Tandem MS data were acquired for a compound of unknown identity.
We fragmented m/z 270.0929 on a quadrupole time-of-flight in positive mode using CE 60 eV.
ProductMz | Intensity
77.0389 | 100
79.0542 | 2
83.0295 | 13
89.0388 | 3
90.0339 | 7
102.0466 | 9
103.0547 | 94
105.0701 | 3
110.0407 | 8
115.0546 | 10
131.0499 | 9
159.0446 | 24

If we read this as [M+H]+, the neutral should be 270.0929 - 1.0073 = 269.0856 Da.
formula_candidates=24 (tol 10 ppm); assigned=C16H12FNO2; error=+1.5 ppm; rdbe=11
Explained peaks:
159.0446 C10H7O2+, loss of C6H6FN
115.0546 C9H7+, loss of C7H6FNO2
110.0407 C6H5FN+, loss of C10H8O2
103.0547 C8H7+, loss of C8H6FNO2
102.0466 C8H6+, loss of C8H7FNO2
90.0339 C6H4N+, loss of C10H9FO2
89.0388 C7H5+, loss of C9H8FNO2
77.0389 C6H5+, loss of C10H8FNO2; phenyl
The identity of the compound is Cc1c(C(=O)Nc2ccccc2F)oc2ccccc12, formula C16H12FNO2.
